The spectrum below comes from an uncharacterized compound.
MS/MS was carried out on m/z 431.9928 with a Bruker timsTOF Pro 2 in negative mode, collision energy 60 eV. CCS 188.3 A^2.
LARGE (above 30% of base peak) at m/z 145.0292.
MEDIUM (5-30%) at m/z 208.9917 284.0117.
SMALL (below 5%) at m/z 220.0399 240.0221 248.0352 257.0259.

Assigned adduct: [M-H]-. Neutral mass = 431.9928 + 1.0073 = 433.0001 Da.
10 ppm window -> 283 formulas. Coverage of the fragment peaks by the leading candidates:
C17H11ClF3NO5S +0.5 ppm, 100%
C12H11N5O9S2 +0.6 ppm, 100%
C20H7N3O7S -0.9 ppm, 100%
Explained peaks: C17H11ClF3NO5S ties C12H11N5O9S2. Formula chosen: C17H11ClF3NO5S (+0.5 ppm, RDBE 11).
The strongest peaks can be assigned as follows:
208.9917 C9H5O4S-, loss of C8H5ClF3NO
145.0292 C9H5O2-, loss of C8H5ClF3NO3S
Product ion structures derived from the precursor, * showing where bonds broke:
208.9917 *S(=O)(=O)c1ccc2oc(=O)ccc2c1
145.0292 *c1ccc2oc(=O)ccc2c1
Pretty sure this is N(c1cc(Cl)ccc1OCC(F)(F)F)S(=O)(=O)c1ccc2oc(=O)ccc2c1 - formula checks out as C17H11ClF3NO5S.
